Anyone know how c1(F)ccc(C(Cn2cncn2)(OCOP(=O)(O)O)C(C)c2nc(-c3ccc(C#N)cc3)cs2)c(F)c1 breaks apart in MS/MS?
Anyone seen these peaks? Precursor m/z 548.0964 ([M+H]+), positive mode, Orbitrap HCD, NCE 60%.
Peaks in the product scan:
84.0806 / 895, 116.0494 / 240, 127.0353 / 246, 130.0862 / 290, 147.1129 / 38, 151.0212 / 101, 159.0137 / 153, 160.0215 / 788 C9H6NS+, 161.0167 / 49, 165.0511 / 485, 172.0557 / 82, 187.0324 / 308 C10H7N2S+, 199.0325 / 107 C11H7N2S+, 200.0402 / 123, 213.0482 / 999 C12H9N2S+, 224.0398 / 111, 227.0638 / 218, 331.0700 / 192 C20H12FN2S+, 336.0527 / 515, 351.0759 / 313
